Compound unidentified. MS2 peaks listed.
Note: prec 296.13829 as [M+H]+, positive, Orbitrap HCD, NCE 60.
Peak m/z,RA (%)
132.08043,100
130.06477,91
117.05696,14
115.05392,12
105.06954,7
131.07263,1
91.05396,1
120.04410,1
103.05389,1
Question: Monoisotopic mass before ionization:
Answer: 295.1321
Question: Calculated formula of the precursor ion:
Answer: C17H18N3O2+
Question: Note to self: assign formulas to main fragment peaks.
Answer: 132.08043 C9H10N+; 130.06477 C9H8N+; 117.05696 C8H7N+; 115.05392 C9H7+; 105.06954 C8H9+
Question: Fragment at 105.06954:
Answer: C8H9+
Question: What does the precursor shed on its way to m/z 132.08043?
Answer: C8H8N2O2
Question: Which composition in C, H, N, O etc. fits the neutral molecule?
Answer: C17H17N3O2
Question: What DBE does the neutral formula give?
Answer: 11
Question: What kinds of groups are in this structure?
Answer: amide; secondary amine; benzene ring
Question: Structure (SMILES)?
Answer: NC(=O)c1ccc(NC(=O)C2Cc3ccccc3CN2)cc1
